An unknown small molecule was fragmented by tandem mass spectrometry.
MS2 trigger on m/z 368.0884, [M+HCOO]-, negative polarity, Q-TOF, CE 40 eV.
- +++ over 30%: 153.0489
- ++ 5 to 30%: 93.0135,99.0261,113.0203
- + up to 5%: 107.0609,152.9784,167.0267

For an [M+HCOO]- ion, the uncharged species has mass 368.0884 - 44.9982 = 323.0902 Da.
How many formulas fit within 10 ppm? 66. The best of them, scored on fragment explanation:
C15H15F2N3OS -0.6 ppm, 100%
C9H17N5O6S +0.8 ppm, 100%
C18H14FN3S +2.9 ppm, 100%
C10H15F6N3S +3.4 ppm, 100%
C15H15F2N3OS and C9H17N5O6S tie on the fragments. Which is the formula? C15H15F2N3OS (-0.6 ppm, RDBE 9).
Which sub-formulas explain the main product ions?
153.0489 C7H9N2S-, loss of C9H7F2NO3
113.0203 C6H3F2-, loss of C10H13N3O3S
Best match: O=C(NCc1csc(C2CC2)n1)NCc1cc(F)ccc1F [C15H15F2N3OS]
